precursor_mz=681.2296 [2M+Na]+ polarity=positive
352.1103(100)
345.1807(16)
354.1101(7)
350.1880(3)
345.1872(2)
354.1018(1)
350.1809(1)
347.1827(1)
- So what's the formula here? C17H19N3O2S
- Which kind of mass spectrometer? Bruker timsTOF Pro 2
- Collision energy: 20 eV
- CCS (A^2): 264.9
